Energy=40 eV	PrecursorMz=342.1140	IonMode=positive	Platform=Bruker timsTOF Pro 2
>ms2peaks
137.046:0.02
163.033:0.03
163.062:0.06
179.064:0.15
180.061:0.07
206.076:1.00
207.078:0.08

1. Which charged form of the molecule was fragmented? [M+H]+
2. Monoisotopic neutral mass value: 341.1059
3. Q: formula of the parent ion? C15H16N7OS+
4. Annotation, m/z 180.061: C8H10N3S+
5. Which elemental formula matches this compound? C15H15N7OS
6. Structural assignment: Cc1sc2ncnc(NC(C)c3nnc4c(=O)[nH]ccn34)c2c1C
